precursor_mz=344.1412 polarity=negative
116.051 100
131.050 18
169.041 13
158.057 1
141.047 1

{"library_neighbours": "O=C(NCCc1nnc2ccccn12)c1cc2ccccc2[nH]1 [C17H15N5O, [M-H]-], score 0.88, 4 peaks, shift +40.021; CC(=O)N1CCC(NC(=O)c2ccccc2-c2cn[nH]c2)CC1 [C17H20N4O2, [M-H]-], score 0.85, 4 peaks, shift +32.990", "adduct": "[M-H]-", "neutral_mass": "345.1477", "formula": "C21H19N3O2", "smiles": "c1cc(C)c(C(=O)NCCc2coc(-c3ccc(C)cc3)n2)cc1C#N", "instrument": "Bruker timsTOF Pro 2", "collision_energy": "60 eV", "ccs": "194.9"}
